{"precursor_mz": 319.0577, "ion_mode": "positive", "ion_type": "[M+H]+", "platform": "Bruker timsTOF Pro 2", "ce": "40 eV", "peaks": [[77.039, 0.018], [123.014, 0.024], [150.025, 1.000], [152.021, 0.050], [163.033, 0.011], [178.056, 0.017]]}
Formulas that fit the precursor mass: C9H13F3N2O5S (+2.2 ppm), C15H14N2O2S2 (+2.4 ppm), C17H12F2O2S (-6.9 ppm); 88 CHNOPSFCl formulas within 10 ppm
Deduce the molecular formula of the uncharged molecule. C15H14N2O2S2
Molecular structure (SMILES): CCN(c1nc2ccccc2s1)S(=O)(=O)c1ccccc1
